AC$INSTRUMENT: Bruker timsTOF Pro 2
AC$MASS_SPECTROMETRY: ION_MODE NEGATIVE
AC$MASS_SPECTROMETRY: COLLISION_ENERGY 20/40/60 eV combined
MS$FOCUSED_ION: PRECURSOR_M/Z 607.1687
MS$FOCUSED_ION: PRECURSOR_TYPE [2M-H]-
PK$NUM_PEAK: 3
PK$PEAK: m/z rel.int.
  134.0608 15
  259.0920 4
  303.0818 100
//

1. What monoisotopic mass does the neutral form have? 304.0882
2. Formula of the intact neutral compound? C15H16N2O3S
3. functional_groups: carboxylic acid, amide, benzene ring, thiazole
4. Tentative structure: Cc1cc(C(=O)O)cc(C(=O)NCc2nc(C)c(C)s2)c1
